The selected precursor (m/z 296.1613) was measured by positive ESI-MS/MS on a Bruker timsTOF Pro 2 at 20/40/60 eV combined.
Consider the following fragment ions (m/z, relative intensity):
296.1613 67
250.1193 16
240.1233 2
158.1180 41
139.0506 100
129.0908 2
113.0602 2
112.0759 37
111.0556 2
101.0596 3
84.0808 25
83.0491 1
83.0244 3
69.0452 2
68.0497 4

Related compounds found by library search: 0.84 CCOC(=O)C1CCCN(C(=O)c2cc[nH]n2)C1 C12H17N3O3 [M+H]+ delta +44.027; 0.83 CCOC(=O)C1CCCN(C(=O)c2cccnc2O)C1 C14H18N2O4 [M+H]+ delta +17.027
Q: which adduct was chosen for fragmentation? [M+H]+
Candidate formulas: C7H18F5N7 (-1.2 ppm), C15H17N7 (-1.8 ppm), C14H21N3O4 (+2.8 ppm), C12H26FN3S2 (-4.0 ppm), C14H24ClF2NO (+8.7 ppm); 20 CHNOPSFCl formulas within 10 ppm
Chemical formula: C14H21N3O4
What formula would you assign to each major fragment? 158.1180 C8H16NO2+; 139.0506 C6H7N2O2+; 112.0759 C6H10NO+
What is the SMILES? CCOC(=O)C1CCCN(C(=O)CCc2nc(C)no2)C1
